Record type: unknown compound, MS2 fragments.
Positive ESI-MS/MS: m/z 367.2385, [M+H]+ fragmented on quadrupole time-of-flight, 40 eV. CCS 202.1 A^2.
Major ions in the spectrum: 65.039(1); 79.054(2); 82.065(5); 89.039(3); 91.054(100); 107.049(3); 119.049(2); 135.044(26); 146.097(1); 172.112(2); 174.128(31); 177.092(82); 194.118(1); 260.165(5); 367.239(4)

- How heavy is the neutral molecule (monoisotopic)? 366.2307
- What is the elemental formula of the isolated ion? C23H31N2O2+
- For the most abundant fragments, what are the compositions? 177.092 C11H13O2+, 174.128 C12H16N+, 91.054 C7H7+
- Interpret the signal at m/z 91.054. C7H7+
- Interpret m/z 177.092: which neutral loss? C12H18N2
- Which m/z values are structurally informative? 91.054 = benzyl/tropylium
- From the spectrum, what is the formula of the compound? C23H30N2O2
- Determine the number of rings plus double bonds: 10
- Which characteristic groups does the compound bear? amide, tertiary amine, benzene ring, piperidine
- Give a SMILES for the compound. CC(C)OCc1ccc(C(=O)NC2CCN(Cc3ccccc3)CC2)cc1
